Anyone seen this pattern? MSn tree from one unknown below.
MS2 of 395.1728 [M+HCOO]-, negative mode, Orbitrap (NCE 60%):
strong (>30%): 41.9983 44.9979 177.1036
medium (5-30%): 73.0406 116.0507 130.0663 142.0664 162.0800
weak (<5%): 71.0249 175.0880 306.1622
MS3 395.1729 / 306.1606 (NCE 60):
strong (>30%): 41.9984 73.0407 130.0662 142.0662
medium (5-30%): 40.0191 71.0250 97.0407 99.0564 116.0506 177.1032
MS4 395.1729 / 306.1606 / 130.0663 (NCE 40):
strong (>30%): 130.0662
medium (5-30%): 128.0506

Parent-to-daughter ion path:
C21H23N4O4-, minus C2H3NO3 gives C19H20N3O-, minus C10H12N2O gives C9H8N-
Q: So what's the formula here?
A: C20H22N4O2
Q: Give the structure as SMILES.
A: CC(NC(=O)C(Cc1c[nH]c2ccccc12)NC(N)=O)c1ccccc1
